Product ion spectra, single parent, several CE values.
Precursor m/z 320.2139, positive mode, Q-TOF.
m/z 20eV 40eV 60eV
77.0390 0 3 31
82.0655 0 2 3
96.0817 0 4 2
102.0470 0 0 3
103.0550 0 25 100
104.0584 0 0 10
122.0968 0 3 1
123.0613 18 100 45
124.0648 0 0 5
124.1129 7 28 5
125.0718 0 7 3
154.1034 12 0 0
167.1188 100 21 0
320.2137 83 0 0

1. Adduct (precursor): [M+H]+
2. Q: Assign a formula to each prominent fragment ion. 167.1188 C9H15N2O+, 154.1034 C9H13FN+, 124.1129 C8H14N+, 123.0613 C8H8F+, 77.0390 C6H5+
3. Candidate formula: C18H26FN3O
4. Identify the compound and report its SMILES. C=CCN1CCC(NC(=O)N(C)C(C)c2ccccc2F)CC1
5. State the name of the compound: 1-[1-(2-fluorophenyl)ethyl]-1-methyl-3-[1-(prop-2-en-1-yl)piperidin-4-yl]urea
